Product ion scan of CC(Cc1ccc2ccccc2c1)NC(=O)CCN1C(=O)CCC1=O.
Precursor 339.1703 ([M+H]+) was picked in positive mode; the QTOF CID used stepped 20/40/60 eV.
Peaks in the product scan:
INTENSE, > 30 %: 141.0704 / 154.0505 / 169.1018
MODERATE, 5–30 %: 339.1708 / 186.1284 / 115.0545 / 126.0553 / 128.0624
FAINT, ≤ 5 %: 112.0392 / 129.0695 / 176.0254 / 84.0445
